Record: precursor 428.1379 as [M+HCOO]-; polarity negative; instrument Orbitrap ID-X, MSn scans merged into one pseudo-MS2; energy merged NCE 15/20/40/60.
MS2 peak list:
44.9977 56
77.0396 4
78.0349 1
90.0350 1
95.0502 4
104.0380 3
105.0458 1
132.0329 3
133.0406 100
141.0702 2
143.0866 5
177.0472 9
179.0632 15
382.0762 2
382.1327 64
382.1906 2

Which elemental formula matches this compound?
C21H22ClN3O2
Please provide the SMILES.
O=C(NCCn1cc(-c2ccco2)cn1)C1(c2ccc(Cl)cc2)CCCC1
